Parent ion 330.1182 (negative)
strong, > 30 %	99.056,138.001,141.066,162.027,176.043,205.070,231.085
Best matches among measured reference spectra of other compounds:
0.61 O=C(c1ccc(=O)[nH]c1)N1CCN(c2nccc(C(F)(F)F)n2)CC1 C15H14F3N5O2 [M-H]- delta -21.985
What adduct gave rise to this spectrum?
[M-H]-
Which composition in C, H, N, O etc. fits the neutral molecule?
C13H16F3N5O2
Molecular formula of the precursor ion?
C13H15F3N5O2-
Molecular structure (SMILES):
C1CN(C(=O)CNC(C)=O)CCN1c1cc(C(F)(F)F)ncn1
Instrument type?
Orbitrap ID-X
Collision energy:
45% (normalized)
